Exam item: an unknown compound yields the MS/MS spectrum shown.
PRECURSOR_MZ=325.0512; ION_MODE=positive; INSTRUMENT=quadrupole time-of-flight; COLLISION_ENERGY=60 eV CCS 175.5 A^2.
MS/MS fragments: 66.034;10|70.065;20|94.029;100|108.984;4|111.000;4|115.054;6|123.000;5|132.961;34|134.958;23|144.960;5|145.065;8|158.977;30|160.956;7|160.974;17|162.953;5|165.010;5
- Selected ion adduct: [M+H]+
- So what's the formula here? C15H14Cl2N2O2
- SMILES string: O=C(c1ccc[nH]1)N1CCC(Oc2ccc(Cl)c(Cl)c2)C1
- Identify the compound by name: 2-[3-(3,4-dichlorophenoxy)pyrrolidine-1-carbonyl]-1H-pyrrole
